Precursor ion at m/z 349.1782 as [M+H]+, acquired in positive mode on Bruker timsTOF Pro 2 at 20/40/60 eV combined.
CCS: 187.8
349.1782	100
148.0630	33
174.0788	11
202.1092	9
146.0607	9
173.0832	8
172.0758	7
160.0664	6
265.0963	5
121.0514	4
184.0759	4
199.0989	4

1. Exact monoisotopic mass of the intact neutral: 348.1699
2. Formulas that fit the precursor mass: C8H23ClF2N10O (-1.1 ppm), C18H25ClN4O (-2.2 ppm), C19H20N6O (+3.1 ppm), C16H24N6OS (-6.6 ppm); 53 CHNOPSFCl formulas within 10 ppm
3. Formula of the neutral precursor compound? C19H20N6O
4. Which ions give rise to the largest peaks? 202.1092 C10H12N5+; 174.0788 C8H8N5+; 148.0630 C6H6N5+
5. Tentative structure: COc1ccc2[nH]cc(C3CCN(c4ncnc5[nH]ncc45)CC3)c2c1
